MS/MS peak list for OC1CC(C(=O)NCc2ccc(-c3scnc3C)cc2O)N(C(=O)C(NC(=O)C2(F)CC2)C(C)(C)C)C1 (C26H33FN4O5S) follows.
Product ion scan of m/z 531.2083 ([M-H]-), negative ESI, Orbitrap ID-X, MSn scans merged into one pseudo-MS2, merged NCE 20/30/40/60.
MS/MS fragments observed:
**intense [> 30 %]** 531.206 [C26H32FN4O5S-]; 328.166 [C18H22N3O3-]; 129.067 [C5H9N2O2-]; 332.106; 51.024 [C4H3-]; 310.156 [C18H20N3O2-]
**moderate [5–30 %]** 178.087 [C10H12NO2-]; 198.093; 41.998 [CNO-]; 111.056 [C5H7N2O-]; 102.036 [C4H5FNO-]; 66.035 [C4H4N-]; 215.119 [C13H15N2O-]; 207.113 [C11H15N2O2-]; 72.045 [C3H6NO-]; 190.032 [C10H8NOS-]; 127.051 [C5H7N2O2-]
**faint [≤ 5 %]** 179.119 [C10H15N2O-]; 253.086
